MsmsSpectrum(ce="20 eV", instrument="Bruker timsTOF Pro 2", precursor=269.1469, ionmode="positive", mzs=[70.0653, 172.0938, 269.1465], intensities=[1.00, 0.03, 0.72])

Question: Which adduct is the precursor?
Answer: [M+H]+
Question: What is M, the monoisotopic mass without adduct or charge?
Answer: 268.1387
Question: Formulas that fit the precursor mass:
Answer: C9H24N4OS2 (+1.8 ppm), C12H23F2O2P (-2.8 ppm), C14H18F2N2O (+3.4 ppm); 16 CHNOPSFCl formulas within 10 ppm
Question: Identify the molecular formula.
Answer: C14H18F2N2O
Question: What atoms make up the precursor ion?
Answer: C14H19F2N2O+
Question: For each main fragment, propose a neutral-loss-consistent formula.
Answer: 70.0653 C4H8N+
Question: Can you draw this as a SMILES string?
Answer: CC(CNC(=O)C1CCCN1)c1ccc(F)c(F)c1
